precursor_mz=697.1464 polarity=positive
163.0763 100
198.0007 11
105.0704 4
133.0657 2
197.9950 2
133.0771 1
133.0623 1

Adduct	[2M+Na]+
Formula	C16H16FNO4S
Smiles	CC(C)(NS(=O)(=O)c1cccc(F)c1)c1ccc2c(c1)OCO2
Instrument	Bruker timsTOF Pro 2
Collision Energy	60 eV
Ccs	243.0
